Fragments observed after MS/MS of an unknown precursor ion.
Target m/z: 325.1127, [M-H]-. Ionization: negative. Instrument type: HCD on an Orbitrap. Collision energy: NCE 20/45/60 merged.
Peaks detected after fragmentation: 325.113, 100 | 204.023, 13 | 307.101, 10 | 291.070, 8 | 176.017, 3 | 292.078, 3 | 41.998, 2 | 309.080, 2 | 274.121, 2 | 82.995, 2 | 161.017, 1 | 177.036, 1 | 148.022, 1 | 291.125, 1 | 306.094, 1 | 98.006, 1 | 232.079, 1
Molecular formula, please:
C17H18N4OS
Give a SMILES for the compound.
Cc1sc(-c2ccn[nH]2)cc1NC(=O)c1cccc(N(C)C)c1
Name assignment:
3-(DIMETHYLAMINO)-N-[2-METHYL-5-(1H-PYRAZOL-5-YL)THIOPHEN-3-YL]BENZAMIDE
